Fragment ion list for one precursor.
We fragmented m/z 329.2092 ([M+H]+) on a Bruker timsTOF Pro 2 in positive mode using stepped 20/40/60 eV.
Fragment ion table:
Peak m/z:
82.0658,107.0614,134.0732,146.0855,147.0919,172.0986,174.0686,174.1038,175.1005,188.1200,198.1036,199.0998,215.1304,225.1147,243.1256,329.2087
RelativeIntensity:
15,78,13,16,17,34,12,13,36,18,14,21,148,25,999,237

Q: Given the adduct [M+H]+, what is the neutral mass? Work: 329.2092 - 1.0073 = 328.2019 Da.
Mass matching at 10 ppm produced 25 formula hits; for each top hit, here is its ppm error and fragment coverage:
C17H24N6O +2.3 ppm, 100%
C9H28N8O3S +4.3 ppm, 85%
C16H28N2O5 +6.4 ppm, 91%
Top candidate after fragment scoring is C17H24N6O at +2.3 ppm with RDBE 9.
Sub-formulas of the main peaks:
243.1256 C13H15N4O+, loss of C4H10N2
215.1304 C12H15N4+, loss of C5H10N2O
175.1005 C9H11N4+, loss of C8H14N2O
107.0614 C6H7N2+, loss of C11H18N4O
Q: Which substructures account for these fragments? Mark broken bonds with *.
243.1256 *C(=O)c1cn(-c2nc(C)cc(C)n2)nc1C(C)C
215.1304 *c1cn(-c2nc(C)cc(C)n2)nc1C(C)C
175.1005 *c1cn(-c2nc(C)cc(C)n2)nc1*
107.0614 *c1nc(C)cc(C)n1
Solution: 4,6-dimethyl-2-[4-(piperazine-1-carbonyl)-3-(propan-2-yl)-1H-pyrazol-1-yl]pyrimidine (C17H24N6O), SMILES Cc1cc(C)nc(-n2cc(C(=O)N3CCNCC3)c(C(C)C)n2)n1.
